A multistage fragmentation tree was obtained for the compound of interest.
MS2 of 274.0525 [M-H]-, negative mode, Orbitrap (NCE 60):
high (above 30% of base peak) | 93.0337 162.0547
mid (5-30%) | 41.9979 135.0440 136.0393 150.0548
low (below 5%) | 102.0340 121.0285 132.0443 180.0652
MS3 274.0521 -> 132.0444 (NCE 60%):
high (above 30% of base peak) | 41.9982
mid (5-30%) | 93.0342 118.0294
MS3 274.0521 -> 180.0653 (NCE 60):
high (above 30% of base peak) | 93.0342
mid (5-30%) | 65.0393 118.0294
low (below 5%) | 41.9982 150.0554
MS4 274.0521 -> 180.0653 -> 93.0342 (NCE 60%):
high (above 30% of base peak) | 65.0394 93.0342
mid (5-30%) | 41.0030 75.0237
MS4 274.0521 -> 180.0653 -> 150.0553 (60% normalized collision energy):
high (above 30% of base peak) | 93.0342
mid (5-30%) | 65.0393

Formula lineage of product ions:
C11H10F2NO5- -(C2F2O2)-> C9H10NO3- -(C3H5NO2)-> C6H5O-
C11H10F2NO5- -(C2F2O2)-> C9H10NO3- -(CH2O)-> C8H8NO2-
1. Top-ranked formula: C11H11F2NO5
2. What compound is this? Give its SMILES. O(c1ccccc1C(=O)NC(CO)C(=O)O)C(F)F
